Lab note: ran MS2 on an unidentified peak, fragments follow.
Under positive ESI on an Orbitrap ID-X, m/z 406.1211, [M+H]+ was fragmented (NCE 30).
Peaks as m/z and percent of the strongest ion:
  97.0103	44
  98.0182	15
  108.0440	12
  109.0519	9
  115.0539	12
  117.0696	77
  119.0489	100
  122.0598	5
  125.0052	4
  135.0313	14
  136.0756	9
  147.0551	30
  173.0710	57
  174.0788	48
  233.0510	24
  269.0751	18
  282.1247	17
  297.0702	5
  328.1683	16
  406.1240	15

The [M+H]+ assignment implies a neutral mass of 406.1211 - 1.0073 = 405.1138 Da.
Accurate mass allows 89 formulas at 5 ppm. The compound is C22H19N3O3S (-2.2 ppm, 15 rings plus double bonds).
Interpretation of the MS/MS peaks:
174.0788 C10H10N2O+, loss of C12H10NO2S
173.0710 C10H9N2O+, loss of C12H11NO2S
147.0551 C8H7N2O+, loss of C14H13NO2S
119.0489 C8H7O+, loss of C14H13N3O2S
97.0103 C5H5S+, loss of C17H15N3O3
Structure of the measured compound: N-(4-{[5-(2-METHYLPHENYL)-1,3,4-OXADIAZOL-2-YL]METHOXY}PHENYL)-2-(THIOPHEN-2-YL)ACETAMIDE, C22H19N3O3S, Cc1ccccc1-c1nnc(COc2ccc(NC(=O)Cc3cccs3)cc2)o1.
